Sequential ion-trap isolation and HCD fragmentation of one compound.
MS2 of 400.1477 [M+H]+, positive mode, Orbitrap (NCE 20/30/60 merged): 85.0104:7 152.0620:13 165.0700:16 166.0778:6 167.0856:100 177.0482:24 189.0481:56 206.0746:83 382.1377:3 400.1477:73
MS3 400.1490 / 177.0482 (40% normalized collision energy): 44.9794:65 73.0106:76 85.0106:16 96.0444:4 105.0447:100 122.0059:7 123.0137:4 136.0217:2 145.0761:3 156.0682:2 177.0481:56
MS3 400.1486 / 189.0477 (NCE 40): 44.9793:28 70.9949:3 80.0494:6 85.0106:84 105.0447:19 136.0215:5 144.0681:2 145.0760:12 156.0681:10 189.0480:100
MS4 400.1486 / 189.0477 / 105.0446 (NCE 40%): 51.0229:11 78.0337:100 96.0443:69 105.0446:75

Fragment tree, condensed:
C24H22N3OS+, minus C15H13NO gives C9H9N2S+
C24H22N3OS+, minus C14H13NO gives C10H9N2S+
Formula	C24H21N3OS
Class	Benzenoids > Benzene and substituted derivatives > Diphenylmethanes
Smiles	O=C(NCCc1csc(-c2ccccn2)n1)C(c1ccccc1)c1ccccc1
